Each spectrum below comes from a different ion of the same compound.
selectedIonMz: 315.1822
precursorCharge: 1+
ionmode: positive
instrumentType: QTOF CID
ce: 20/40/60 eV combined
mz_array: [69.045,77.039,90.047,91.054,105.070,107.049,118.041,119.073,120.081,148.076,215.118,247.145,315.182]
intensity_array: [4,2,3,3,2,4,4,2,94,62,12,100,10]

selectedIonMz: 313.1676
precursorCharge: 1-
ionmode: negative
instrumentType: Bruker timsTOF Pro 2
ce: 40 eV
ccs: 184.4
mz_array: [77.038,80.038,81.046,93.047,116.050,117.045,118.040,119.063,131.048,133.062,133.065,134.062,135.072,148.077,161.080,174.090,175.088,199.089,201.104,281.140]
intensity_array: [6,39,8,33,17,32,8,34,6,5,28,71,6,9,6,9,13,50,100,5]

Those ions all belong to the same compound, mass 314.1749 from 315.1822 as [M+H]+; 314.1749 from 313.1676 as [M-H]-.
Which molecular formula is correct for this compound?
C17H22N4O2
Can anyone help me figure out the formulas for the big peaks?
from the [M+H]+ precursor, 247.145 C14H19N2O2+; 215.118 C13H15N2O+; 148.076 C9H10NO+; 120.081 C8H10N+; 107.049 C7H7O+
Elucidated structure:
c1cc(CN2CC(OC)CC2c2ncc[nH]2)ccc1C(=O)NC
